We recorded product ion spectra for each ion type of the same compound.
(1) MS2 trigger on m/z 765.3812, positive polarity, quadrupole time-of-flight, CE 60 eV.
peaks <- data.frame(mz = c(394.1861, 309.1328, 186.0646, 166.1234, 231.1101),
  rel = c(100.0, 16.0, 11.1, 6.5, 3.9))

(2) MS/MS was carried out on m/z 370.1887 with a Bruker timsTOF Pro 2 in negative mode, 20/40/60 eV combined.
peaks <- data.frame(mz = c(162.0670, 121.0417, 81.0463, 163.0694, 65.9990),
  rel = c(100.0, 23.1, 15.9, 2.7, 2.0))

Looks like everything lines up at 371.1960 from 765.3812 as [2M+Na]+, 371.1960 from 370.1887 as [M-H]- neutral.
1. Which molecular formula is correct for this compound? C19H25N5O3
2. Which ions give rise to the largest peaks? from the [M-H]- precursor, 162.0670 C8H8N3O-, 121.0417 C6H5N2O-, 81.0463 C4H5N2-
3. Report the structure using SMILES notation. C=CCNC(=O)C1(NC(=O)c2cc(Cn3cc(C)cn3)on2)CCCCC1
